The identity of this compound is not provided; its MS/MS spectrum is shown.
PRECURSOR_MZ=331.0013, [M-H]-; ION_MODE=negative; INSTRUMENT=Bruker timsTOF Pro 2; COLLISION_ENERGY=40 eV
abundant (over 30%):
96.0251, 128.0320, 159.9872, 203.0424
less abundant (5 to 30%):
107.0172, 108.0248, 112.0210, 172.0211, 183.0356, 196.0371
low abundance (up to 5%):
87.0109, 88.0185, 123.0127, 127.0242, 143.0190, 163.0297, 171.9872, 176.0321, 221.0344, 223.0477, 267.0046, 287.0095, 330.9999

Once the [M-H]- adduct is accounted for, M = 331.0013 + 1.0073 = 332.0086 Da.
Accurate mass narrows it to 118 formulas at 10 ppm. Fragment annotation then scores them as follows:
C9H8F4N2O5S -1.3 ppm, 100%
C12H7F3N2O4S +2.2 ppm, 100%
C9H9ClN6O4S -2.6 ppm, 100%
C8H12ClF2N4O2PS +3.2 ppm, 100%
Fragment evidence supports C12H7F3N2O4S and C9H8F4N2O5S equally; accepted formula C12H7F3N2O4S at +2.2 ppm with RDBE 9.
Fragment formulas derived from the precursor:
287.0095 C11H6F3N2O2S-, loss of carbon dioxide (CO2)
172.0211 C7H4F2NO2-, loss of C5H2FNO2S
159.9872 C5H3FNO2S-, loss of C7H3F2NO2
143.0190 C6H3F2NO-, loss of C6H3FNO3S
128.0320 C6H4F2N-, loss of C6H2FNO4S
127.0242 C6H3F2N-, loss of C6H3FNO4S
108.0248 C6H3FN-, loss of C6H3F2NO4S
96.0251 C5H3FN-, loss of C7H3F2NO4S
Product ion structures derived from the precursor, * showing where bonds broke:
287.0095 *c1cc(NS(=O)(=O)c2cncc(F)c2)c(F)cc1F
172.0211 *Nc1cc(C(=O)O)c(F)cc1F
159.9872 *S(=O)(=O)c1cncc(F)c1
128.0320 *Nc1cc(*)c(F)cc1F
The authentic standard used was 2,4-difluoro-5-(5-fluoropyridine-3-sulfonamido)benzoic acid, C12H7F3N2O4S, SMILES O=C(O)c1cc(NS(=O)(=O)c2cncc(F)c2)c(F)cc1F.
